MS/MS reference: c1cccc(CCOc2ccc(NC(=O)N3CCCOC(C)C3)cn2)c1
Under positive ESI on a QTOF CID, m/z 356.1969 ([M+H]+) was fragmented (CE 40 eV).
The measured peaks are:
strong (>30%): 105.0706
medium (5-30%): 137.0353 103.0550 79.0551 77.0396
weak (<5%): 116.1078
